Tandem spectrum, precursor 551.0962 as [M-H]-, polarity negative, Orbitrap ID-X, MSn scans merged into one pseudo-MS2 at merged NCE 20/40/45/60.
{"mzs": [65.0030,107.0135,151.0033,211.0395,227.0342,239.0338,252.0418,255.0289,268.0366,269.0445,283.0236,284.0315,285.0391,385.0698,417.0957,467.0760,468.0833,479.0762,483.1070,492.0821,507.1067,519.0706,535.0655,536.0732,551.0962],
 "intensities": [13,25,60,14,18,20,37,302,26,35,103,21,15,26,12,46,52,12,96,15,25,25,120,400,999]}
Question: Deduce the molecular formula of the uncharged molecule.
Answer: C31H20O10
Question: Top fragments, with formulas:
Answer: 536.0732 C30H16O10-, 535.0655 C30H15O10-, 283.0236 C15H7O6-, 269.0445 C15H9O5-, 255.0289 C14H7O5-, 252.0418 C15H8O4-, 151.0033 C7H3O4-
Question: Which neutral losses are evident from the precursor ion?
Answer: CH3 (a methyl radical) to 536.0732
Question: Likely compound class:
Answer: Flavonoids / Biflavonoids and polyflavonoids
Question: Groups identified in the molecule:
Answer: phenol; methoxy; benzene ring
Question: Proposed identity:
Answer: 4'-O-Methylochnaflavone
Question: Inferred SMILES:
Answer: COc1ccc(-c2cc(=O)c3c(O)cc(O)cc3o2)cc1Oc1ccc(-c2cc(=O)c3c(O)cc(O)cc3o2)cc1
Question: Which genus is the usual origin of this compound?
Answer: Ochna
